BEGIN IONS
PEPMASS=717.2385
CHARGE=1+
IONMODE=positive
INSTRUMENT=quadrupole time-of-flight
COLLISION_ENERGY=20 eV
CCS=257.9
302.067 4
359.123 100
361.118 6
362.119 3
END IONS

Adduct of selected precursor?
[2M+H]+
Top-ranked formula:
C19H19FN2O2S
Assign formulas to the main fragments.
359.123 C19H20FN2O2S+
